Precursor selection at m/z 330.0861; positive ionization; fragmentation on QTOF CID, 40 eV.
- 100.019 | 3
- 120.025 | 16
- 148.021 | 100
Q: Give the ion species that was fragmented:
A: [M+H]+
Q: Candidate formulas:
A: C14H11F4N3O2 (+0.3 ppm), C9H17F5NO4P (-8.2 ppm), C12H13F2N5O2S (+9.2 ppm); 73 CHNOPSFCl formulas within 10 ppm
Q: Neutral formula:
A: C14H11F4N3O2
Q: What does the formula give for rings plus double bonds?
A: 9
Q: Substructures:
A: amide, nitrile, benzene ring, pyrrolidine, trifluoromethyl, aryl fluoride
Q: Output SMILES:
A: C1C(C(N)=O)C(C(F)(F)F)CN1C(=O)c1ccc(F)c(C#N)c1
